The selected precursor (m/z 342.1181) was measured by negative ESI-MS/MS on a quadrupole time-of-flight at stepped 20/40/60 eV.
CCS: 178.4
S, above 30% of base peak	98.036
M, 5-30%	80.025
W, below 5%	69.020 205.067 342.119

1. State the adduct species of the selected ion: [M-H]-
2. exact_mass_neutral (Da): 343.1245
3. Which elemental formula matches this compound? C17H15F2N5O
4. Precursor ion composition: C17H14F2N5O-
5. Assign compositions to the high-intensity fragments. 69.020 CHN4-
6. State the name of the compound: N-[1,2-bis(3-fluorophenyl)ethyl]-2-(1H-1,2,3,4-tetrazol-1-yl)acetamide
7. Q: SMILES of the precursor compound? O=C(Cn1cnnn1)NC(Cc1cccc(F)c1)c1cccc(F)c1
